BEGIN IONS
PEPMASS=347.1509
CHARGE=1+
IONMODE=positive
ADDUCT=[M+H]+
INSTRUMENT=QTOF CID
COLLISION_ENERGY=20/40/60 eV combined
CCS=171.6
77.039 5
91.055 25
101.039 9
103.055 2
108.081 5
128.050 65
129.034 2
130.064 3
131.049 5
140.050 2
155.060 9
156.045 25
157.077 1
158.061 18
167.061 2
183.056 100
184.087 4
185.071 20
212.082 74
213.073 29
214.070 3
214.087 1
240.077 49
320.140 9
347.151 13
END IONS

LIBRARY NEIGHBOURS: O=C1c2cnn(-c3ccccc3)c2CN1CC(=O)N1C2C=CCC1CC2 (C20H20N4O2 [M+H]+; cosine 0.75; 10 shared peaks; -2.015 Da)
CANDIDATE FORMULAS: C13H23F4N2O2P (+0.9 ppm), C20H18N4O2 (+1.9 ppm), C10H25ClFN6O2P (-3.7 ppm), C15H16F2N8 (-8.6 ppm); 72 CHNOPSFCl formulas within 10 ppm
FORMULA: C20H18N4O2
PRECURSOR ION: C20H19N4O2+
FRAGMENTS: 240.077 C13H10N3O2+, 212.082 C12H10N3O+, 183.056 C11H7N2O+, 128.050 C9H6N+, 91.055 C7H7+
DIAGNOSTIC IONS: 91.055 = benzyl/tropylium, 77.039 = phenyl
SMILES: O=C(CNC(=O)c1ccccc1-c1cncnc1)NCc1ccccc1
NAME: N-benzyl-2-{[2-(pyrimidin-5-yl)phenyl]formamido}acetamide
